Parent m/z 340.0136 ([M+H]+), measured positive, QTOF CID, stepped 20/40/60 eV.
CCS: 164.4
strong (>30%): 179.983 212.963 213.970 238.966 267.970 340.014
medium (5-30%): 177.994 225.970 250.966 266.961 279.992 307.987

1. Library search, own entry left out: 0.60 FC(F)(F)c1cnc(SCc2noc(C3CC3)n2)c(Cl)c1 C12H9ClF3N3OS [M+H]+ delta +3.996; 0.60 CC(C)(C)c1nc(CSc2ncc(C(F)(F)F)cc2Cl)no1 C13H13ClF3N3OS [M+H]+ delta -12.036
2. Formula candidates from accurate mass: C9H3ClF5N7 (+1.4 ppm), C10H8ClF2N3O6 (-1.9 ppm), C11H9ClF3N3O2S (+2.1 ppm); 105 CHNOPSFCl formulas within 10 ppm
3. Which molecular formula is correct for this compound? C11H9ClF3N3O2S
4. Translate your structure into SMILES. O(C)Cc1nc(CSc2ncc(C(F)(F)F)cc2Cl)no1
